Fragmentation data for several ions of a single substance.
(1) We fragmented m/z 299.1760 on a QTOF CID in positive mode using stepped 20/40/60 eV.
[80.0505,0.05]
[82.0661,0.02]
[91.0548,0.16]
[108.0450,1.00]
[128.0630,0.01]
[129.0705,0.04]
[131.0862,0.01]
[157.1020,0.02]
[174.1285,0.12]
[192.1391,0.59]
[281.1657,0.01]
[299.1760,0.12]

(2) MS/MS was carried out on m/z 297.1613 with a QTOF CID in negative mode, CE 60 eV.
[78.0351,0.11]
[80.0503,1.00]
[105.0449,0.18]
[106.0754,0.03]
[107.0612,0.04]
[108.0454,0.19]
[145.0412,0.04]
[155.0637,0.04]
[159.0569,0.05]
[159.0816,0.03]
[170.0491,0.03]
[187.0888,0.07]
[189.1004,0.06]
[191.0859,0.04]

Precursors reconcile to 298.1687 from 299.1760 as [M+H]+, 298.1686 from 297.1613 as [M-H]-.
1. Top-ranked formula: C18H22N2O2
2. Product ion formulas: from the [M+H]+ precursor, 192.1391 C12H18NO+; 174.1285 C12H16N+; 108.0450 C6H6NO+; 91.0548 C7H7+; 80.0505 C5H6N+
3. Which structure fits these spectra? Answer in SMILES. Cc1[nH]ccc1C(=O)N1CCCC1(CO)Cc1ccccc1
4. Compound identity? [2-benzyl-1-(2-methyl-1H-pyrrole-3-carbonyl)pyrrolidin-2-yl]methanol
